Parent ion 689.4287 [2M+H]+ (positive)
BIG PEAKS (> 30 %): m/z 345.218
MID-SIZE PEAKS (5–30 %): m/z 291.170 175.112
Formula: C20H28N2O3
Name: 1-acetyl-N-{[2-(cyclopropylmethoxy)-4-methylphenyl]methyl}piperidine-4-carboxamide
Smiles: CC(=O)N1CCC(C(=O)NCc2ccc(C)cc2OCC2CC2)CC1
Instrument: Bruker timsTOF Pro 2
Collision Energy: 20 eV
Ccs: 275.2
